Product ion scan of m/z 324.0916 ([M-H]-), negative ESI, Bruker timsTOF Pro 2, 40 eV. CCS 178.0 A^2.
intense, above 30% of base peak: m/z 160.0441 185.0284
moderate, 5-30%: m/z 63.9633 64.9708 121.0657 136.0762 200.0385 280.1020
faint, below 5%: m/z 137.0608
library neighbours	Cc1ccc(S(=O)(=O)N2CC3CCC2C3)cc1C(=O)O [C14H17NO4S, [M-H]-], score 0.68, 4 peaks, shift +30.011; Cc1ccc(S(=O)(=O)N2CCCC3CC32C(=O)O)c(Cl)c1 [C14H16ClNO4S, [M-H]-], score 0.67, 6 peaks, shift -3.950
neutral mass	325.0984
formula	C15H19NO5S
smiles	C(OC)c1cc(C(=O)O)cc(S(=O)(=O)N2CC=C(C)CC2)c1
